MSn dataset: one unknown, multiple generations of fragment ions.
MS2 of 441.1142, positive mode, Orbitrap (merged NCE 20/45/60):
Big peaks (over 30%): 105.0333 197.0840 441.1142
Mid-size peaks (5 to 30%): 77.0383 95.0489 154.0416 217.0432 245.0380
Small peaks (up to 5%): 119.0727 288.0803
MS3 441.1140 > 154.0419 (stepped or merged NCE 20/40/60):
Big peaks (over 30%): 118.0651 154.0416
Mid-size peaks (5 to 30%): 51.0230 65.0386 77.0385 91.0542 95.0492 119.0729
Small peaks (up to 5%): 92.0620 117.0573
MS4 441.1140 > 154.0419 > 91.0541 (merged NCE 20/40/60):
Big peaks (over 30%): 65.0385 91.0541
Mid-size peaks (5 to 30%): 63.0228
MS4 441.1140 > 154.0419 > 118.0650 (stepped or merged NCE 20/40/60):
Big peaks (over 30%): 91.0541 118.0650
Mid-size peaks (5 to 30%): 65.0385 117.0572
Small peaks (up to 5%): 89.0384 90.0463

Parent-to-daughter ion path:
C22H22ClN4O2S+ -(C14H13N3O2S)-> C8H9ClN+ -(ClH)-> C8H8N+
PRECURSOR_TYPE: [M+H]+. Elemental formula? C22H21ClN4O2S. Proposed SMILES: O=C(Nc1nc(CC(=O)N2CCN(c3ccccc3Cl)CC2)cs1)c1ccccc1.
